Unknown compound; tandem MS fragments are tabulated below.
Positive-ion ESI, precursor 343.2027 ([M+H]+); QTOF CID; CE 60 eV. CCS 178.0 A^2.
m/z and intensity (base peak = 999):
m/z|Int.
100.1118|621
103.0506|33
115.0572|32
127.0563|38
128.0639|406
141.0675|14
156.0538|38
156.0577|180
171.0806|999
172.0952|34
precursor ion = C20H27N2O3+
fragments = 171.0806 C12H11O+; 156.0577 C11H8O+; 128.0639 C10H8+; 127.0563 C10H7+; 100.1118 C6H14N+
formula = C20H26N2O3
rdbe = 9
groups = amide; methoxy; benzene ring
smiles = COc1ccc2cccc(CC(=O)NC(C)(CC(C)C)C(N)=O)c2c1
